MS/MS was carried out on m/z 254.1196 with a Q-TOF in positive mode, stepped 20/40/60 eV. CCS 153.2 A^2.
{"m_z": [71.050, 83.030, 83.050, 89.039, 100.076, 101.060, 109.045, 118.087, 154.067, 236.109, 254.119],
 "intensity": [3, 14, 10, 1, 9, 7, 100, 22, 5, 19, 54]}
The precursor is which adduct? [M+H]+. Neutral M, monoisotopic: 253.1114. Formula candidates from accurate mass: C6H16FN7OS (+0.9 ppm), C8H20ClN5S (-1.9 ppm), C13H16FNO3 (+3.6 ppm), C16H15NO2 (+8.1 ppm); 15 CHNOPSFCl formulas within 10 ppm. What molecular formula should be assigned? C13H16FNO3. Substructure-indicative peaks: 109.045 = fluorobenzyl. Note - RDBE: 6. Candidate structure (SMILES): O=C(Cc1cccc(F)c1)NC1(CO)CCOC1.
